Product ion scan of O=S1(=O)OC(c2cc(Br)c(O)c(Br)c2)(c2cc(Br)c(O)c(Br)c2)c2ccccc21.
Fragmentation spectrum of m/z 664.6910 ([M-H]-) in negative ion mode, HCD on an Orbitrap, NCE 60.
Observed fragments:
78.918 999
79.957 177
80.965 37
427.936 36
504.806 51
